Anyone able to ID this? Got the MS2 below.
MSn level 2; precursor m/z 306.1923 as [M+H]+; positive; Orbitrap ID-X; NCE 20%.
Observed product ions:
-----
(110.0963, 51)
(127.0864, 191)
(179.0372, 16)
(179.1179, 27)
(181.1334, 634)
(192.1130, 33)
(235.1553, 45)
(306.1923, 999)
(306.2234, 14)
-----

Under [M+H]+, neutral M equals 306.1923 - 1.0073 = 305.1850 Da.
Filtering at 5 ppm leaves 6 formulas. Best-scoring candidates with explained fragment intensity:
C15H23N5O2 -0.5 ppm, 98%
C15H31NOS2 +1.0 ppm, 10%
C10H24ClN9 +2.3 ppm, 16%
C14H27NO6 +3.9 ppm, 5%
C12H24FN5O3 -4.2 ppm, 88%
Chosen: C15H23N5O2. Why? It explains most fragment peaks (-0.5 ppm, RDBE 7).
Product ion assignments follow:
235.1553 C12H19N4O+, loss of C3H5NO
192.1130 C10H14N3O+, loss of C5H10N2O
181.1334 C10H17N2O+, loss of C5H7N3O
127.0864 C6H11N2O+, loss of C9H13N3O
110.0963 C7H12N+, loss of C8H12N4O2
The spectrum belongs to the C15H23N5O2 compound CN1CCC(N2CCC(NC(=O)c3cn(C)cn3)CC2)C1=O.
Configuration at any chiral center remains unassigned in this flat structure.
